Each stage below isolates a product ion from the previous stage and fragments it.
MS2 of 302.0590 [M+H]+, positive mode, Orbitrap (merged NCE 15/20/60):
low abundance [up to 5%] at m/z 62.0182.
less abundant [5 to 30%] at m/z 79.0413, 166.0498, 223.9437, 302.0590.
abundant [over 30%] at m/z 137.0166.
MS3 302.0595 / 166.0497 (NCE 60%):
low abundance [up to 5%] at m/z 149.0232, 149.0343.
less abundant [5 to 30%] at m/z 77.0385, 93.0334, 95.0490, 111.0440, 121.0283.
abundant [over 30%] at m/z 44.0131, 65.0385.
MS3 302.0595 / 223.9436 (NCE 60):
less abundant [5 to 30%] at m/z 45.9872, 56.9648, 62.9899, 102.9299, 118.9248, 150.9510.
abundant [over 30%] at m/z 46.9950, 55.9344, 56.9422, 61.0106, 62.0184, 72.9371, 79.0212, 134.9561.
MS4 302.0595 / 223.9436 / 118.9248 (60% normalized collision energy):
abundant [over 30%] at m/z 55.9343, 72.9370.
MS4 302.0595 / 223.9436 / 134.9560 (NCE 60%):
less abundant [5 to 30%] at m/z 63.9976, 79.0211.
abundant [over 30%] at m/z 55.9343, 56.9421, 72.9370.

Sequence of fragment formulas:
C14H12N3O3S+, minus C6H4N2S gives C8H8NO3+
Formula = C14H11N3O3S
Smiles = O=C(NC(=S)Nc1cccnc1)c1ccc2c(c1)OCO2
